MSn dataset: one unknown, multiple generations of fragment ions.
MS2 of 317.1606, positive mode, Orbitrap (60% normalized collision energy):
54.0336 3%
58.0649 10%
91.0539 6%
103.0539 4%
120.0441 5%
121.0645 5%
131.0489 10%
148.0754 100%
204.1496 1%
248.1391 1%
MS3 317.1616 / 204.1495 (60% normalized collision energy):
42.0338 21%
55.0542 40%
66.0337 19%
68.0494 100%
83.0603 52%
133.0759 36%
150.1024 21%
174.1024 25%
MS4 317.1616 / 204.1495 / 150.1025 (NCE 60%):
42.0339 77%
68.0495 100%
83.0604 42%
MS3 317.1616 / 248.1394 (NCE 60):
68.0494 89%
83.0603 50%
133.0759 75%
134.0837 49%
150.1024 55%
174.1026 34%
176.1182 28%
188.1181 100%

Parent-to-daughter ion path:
C16H21N4O3+, minus C3H3NO gives C13H18N3O2+
Note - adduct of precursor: [M+H]+
Deduce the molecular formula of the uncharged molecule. C16H20N4O3
Proposed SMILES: CC(=O)NC(C)(C)c1noc(C2NCCOc3ccccc32)n1
